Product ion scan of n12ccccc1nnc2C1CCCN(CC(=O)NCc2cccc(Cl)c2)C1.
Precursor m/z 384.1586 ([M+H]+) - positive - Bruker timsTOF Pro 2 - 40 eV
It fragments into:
BEGIN PEAKS
96.0811/0.09 (C6H10N+),
146.0720/0.40 (C8H8N3+),
172.0877/0.74 (C10H10N3+),
174.1013/0.03 (C10H12N3+),
215.1300/1.00 (C12H15N4+)
END PEAKS
